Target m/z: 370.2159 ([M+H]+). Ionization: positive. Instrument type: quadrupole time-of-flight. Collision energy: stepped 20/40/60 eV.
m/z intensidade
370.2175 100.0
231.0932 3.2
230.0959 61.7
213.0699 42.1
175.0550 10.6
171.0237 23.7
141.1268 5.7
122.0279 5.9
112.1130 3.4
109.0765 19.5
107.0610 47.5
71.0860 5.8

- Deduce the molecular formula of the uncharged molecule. C18H31N3O3S
- Canonical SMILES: CCCCC(CC)CC(=O)N1CCCS(=O)(=O)CC1c1cnn(C)c1
